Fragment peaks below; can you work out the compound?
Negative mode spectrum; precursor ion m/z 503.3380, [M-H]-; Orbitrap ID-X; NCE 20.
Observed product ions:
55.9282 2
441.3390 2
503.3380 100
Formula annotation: C30H48O6
Which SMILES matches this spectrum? CC1(C)CCC2(C(=O)O)CCC3(C)C(=CCC4C5(C)CC(O)C(O)C(C)(CO)C5CCC43C)C2C1O
Library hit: arjungenin
